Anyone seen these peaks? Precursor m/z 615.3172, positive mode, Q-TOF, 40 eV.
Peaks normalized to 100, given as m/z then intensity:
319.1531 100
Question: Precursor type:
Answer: [2M+Na]+
Question: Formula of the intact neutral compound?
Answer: C17H20N4O
Question: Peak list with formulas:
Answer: 319.1531 C17H20N4NaO+
